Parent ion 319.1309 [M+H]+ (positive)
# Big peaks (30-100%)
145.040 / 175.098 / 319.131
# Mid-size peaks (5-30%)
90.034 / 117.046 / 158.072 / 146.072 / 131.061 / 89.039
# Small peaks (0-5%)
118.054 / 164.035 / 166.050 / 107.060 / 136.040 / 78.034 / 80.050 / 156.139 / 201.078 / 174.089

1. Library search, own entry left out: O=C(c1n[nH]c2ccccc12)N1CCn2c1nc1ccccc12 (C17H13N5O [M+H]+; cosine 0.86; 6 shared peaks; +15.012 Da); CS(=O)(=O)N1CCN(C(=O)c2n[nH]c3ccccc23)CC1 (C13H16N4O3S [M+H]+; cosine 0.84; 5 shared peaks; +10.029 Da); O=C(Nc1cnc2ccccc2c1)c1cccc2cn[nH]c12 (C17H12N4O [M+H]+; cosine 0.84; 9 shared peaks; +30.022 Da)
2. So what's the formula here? C17H14N6O
3. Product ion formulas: 175.098 C9H11N4+; 158.072 C9H8N3+; 145.040 C8H5N2O+; 117.046 C7H5N2+; 90.034 C6H4N+
4. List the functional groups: amide, benzene ring, pyridine, pyrazole
5. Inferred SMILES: O=C(NCc1ccnc(-n2cccn2)c1)c1n[nH]c2ccccc12
6. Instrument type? Bruker timsTOF Pro 2
7. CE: stepped 20/40/60 eV
8. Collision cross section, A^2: 177.5
